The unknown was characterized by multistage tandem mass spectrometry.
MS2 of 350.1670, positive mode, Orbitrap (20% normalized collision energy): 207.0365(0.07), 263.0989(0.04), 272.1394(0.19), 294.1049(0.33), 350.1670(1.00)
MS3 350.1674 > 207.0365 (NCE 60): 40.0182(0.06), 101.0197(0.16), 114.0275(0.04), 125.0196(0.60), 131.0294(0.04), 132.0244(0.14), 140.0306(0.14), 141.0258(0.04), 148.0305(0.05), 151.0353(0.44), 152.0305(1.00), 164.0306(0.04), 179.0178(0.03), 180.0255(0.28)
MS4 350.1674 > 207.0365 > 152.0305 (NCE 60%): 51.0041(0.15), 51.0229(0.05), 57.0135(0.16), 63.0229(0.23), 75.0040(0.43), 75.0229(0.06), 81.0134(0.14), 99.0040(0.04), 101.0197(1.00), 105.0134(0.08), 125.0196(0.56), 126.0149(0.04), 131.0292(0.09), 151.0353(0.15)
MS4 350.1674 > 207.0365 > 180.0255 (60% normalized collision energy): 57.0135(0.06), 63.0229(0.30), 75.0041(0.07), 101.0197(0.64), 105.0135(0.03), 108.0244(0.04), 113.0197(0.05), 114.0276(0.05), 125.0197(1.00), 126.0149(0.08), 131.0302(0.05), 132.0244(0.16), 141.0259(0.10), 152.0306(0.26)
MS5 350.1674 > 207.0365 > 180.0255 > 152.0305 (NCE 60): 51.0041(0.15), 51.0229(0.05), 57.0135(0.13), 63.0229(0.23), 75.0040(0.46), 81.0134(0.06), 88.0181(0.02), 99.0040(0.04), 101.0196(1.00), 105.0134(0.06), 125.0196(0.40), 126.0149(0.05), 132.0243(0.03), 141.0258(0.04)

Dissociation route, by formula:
C18H22F2N3O2+ -(C8H17NO)-> C10H5F2N2O+ -(C2HNO)-> C8H4F2N+
C18H22F2N3O2+ -(C8H17NO)-> C10H5F2N2O+ -(CHN)-> C9H4F2NO+ -(CO)-> C8H4F2N+
Adduct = [M+H]+
Formula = C18H21F2N3O2
Smiles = CC1(O)CN(C(=O)c2cn(C(C)(C)C)nc2-c2ccc(F)cc2F)C1
Name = 1-[1-tert-butyl-3-(2,4-difluorophenyl)-1H-pyrazole-4-carbonyl]-3-methylazetidin-3-ol
